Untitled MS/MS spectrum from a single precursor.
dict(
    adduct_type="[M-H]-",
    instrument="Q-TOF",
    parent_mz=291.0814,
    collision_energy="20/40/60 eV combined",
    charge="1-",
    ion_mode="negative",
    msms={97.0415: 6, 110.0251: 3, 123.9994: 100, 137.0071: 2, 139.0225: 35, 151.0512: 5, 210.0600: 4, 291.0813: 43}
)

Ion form [M-H]-; neutral M computed as 291.0814 + 1.0073 = 292.0887.
Neutral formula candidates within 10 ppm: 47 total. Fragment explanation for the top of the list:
C14H16N2O3S +1.8 ppm, 100%
C11H17FN2O4S -2.2 ppm, 100%
C9H17ClN6OS +4.7 ppm, 100%
Fragment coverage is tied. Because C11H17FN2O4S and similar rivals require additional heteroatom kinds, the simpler C14H16N2O3S is chosen (+1.8 ppm; RDBE 8).
Going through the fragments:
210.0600 C10H12NO2S-, loss of C4H3NO
151.0512 C7H7N2O2-, loss of C7H8OS
139.0225 C7H7OS-, loss of C7H8N2O2
123.9994 C6H4OS-, loss of C8H11N2O2
97.0415 C4H5N2O-, loss of C10H10O2S
Observed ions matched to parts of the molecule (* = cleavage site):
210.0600 *NC(=O)C(C)Sc1ccc(OC)cc1
151.0512 *C(C)C(=O)Nc1cc(C)no1
139.0225 *Sc1ccc(OC)cc1
123.9994 *Oc1ccc(S*)cc1
Solution: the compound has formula C14H16N2O3S and SMILES COc1ccc(SC(C)C(=O)Nc2cc(C)no2)cc1.
